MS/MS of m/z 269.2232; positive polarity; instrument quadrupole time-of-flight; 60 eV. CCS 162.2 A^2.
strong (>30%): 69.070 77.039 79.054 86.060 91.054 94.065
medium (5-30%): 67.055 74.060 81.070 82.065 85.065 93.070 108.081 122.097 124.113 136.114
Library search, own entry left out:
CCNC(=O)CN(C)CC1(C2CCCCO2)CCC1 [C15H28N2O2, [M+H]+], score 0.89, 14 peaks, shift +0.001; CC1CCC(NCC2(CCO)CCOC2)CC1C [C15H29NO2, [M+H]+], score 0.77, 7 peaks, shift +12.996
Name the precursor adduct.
[M+H]+
Monoisotopic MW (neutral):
268.2151
Give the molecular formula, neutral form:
C15H28N2O2
Major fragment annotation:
94.065 C6H8N+, 91.054 C7H7+, 79.054 C6H7+, 77.039 C6H5+, 69.070 C5H9+
Top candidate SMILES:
CNC(=O)CCN(C)CC1(C2CCCCO2)CCC1
